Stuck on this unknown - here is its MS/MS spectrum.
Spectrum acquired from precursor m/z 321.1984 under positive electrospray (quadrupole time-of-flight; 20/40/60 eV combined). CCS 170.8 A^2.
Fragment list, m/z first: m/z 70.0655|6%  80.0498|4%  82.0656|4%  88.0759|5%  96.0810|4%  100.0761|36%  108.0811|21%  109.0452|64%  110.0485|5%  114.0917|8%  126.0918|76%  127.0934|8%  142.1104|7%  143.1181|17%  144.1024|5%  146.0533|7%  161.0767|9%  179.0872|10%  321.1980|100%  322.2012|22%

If [M+H]+ is correct, the neutral compound is 321.1984 - 1.0073 = 320.1911 Da.
Filtering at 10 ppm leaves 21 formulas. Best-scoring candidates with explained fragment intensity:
C10H24N8O4 -2.9 ppm, 61%
C18H25FN2O2 +3.5 ppm, 89%
C11H22F2N8O +8.3 ppm, 79%
Top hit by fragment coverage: C18H25FN2O2 [+3.5 ppm, RDBE 7]
The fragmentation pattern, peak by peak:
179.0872 C11H12FO+, loss of C7H14N2O
161.0767 C11H10F+, loss of C7H16N2O2
143.1181 C7H15N2O+, loss of C11H11FO
126.0918 C7H12NO+, loss of C11H14FNO
109.0452 C7H6F+, loss of C11H20N2O2; fluorobenzyl
108.0811 C7H10N+, loss of C11H16FNO2
100.0761 C5H10NO+, loss of C13H16FNO
The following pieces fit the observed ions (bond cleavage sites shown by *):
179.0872 *C(=O)CC(C)Cc1cccc(F)c1
143.1181 *N1CC(N2CCC(O)C2)C1
109.0452 *Cc1cccc(F)c1
100.0761 *C(*)N1CCC(O)C1
Note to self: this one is CC(CC(=O)N1CC(N2CCC(O)C2)C1)Cc1cccc(F)c1, C18H25FN2O2.
